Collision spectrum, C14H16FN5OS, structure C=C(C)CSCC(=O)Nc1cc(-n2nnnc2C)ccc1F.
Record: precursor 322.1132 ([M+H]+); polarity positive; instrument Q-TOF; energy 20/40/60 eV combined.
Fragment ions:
98.0404 → 14
101.0421 → 22 [C5H9S+]
125.0513 → 15
146.0718 → 13
149.0516 → 9
150.0583 → 13
151.0616 → 14
164.0628 → 12
165.0700 → 46
166.0778 → 100
176.0621 → 16
177.0513 → 11
195.0389 → 9
204.0569 → 20
220.1248 → 10
223.0341 → 22
266.0509 → 15 [C10H9FN5OS+]
279.0968 → 17
322.1141 → 18 [C14H17FN5OS+]
CCS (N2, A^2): 180.3
